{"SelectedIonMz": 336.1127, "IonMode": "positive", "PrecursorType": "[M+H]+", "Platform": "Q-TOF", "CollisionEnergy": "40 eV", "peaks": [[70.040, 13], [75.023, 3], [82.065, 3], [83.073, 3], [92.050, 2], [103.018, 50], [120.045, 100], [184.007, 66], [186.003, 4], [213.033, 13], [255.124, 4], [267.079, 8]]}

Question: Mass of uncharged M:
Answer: 335.1052
Question: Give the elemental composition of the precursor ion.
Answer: C14H18N5O3S+
Question: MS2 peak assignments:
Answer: 267.079 C12H15N2O3S+; 213.033 C8H9N2O3S+; 184.007 C7H6NO3S+; 120.045 C7H6NO+; 103.018 C7H3O+; 82.065 C5H8N+; 75.023 C6H3+; 70.040 C2H4N3+
Question: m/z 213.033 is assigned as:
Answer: C8H9N2O3S+
Question: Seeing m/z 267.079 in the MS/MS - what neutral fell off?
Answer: C2H3N3
Question: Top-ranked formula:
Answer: C14H17N5O3S
Question: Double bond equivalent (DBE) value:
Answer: 9
Question: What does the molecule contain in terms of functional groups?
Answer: amide, sulfonamide, benzene ring, piperidine
Question: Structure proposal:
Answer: NC(=O)c1ccc(S(=O)(=O)N2CCC(n3cncn3)CC2)cc1
